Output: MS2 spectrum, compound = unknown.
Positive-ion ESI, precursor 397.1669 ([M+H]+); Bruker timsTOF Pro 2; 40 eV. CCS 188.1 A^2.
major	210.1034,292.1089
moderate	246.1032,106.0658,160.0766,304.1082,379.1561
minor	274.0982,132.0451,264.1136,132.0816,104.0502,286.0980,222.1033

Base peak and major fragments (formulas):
379.1561 C24H19N4O+, 304.1082 C18H14N3O2+, 292.1089 C17H14N3O2+, 274.0982 C17H12N3O+, 246.1032 C16H12N3+, 210.1034 C13H12N3+, 160.0766 C10H10NO+, 106.0658 C7H8N+
NEUTRAL_LOSSES:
H2O (water) to 379.1561
Which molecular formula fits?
C24H20N4O2
Identify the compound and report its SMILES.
O=C(Nc1ccccc1-c1nc2ccccc2[nH]1)C1CC(=O)N(c2ccccc2)C1
